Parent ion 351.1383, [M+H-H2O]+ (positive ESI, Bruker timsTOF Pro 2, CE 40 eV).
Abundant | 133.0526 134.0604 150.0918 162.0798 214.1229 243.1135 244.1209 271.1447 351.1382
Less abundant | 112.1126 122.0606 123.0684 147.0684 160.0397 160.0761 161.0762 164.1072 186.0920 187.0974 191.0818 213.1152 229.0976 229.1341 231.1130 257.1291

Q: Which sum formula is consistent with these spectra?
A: C17H24N2O5S
Q: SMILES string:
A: CS(=O)(=O)N1CCC(C(=O)N(CCC(=O)O)Cc2ccccc2)CC1
